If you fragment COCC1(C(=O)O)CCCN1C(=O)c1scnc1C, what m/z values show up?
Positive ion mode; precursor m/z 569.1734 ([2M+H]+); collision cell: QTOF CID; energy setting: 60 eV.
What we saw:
S (30-100%): 114.092 [C6H12NO+],210.082,126.000 [C5H4NOS+],100.021 [C4H6NS+]
M (5-30%): 127.006
CCS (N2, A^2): 222.0
